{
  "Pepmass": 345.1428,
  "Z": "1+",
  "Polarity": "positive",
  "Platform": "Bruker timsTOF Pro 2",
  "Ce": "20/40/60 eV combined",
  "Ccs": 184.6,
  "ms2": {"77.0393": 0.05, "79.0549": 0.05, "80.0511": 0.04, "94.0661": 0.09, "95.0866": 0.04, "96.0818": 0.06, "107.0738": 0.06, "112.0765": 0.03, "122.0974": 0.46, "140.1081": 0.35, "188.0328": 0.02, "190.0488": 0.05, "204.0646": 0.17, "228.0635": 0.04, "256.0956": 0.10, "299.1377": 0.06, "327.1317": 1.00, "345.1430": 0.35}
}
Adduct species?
[M+H]+
Neutral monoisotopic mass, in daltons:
344.1348
Parent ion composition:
C16H20F3N2O3+
Which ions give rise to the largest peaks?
327.1317 C16H18F3N2O2+, 299.1377 C15H18F3N2O+, 140.1081 C8H14NO+
Propose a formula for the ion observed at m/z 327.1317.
C16H18F3N2O2+
Losses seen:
H2O (water) to 327.1317
Which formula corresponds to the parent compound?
C16H19F3N2O3
From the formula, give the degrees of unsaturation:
7
Q: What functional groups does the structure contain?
amide; alcohol; tertiary amine; benzene ring; pyrrolidine; trifluoromethyl
Structure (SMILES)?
c1(NC(=O)C(C)N2CC(O)C3(CC3)C2)ccc(OC(F)(F)F)cc1
